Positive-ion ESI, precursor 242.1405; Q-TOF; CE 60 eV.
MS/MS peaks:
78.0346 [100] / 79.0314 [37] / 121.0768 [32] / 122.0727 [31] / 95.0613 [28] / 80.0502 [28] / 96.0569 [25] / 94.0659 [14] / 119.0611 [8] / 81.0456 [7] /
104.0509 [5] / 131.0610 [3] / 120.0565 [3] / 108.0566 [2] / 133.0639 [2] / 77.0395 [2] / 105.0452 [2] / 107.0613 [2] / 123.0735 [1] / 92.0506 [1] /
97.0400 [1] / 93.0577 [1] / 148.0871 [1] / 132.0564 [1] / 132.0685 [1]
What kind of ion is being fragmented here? [M+H]+. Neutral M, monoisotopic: 241.1327. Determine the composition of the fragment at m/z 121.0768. C7H9N2+. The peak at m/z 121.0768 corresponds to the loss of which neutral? C6H7N3. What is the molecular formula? C13H15N5. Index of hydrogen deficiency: 9. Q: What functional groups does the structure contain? aniline nitrogen, pyridine, piperazine, pyrimidine. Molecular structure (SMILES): c1cnc(N2CCN(c3ccccn3)CC2)nc1.
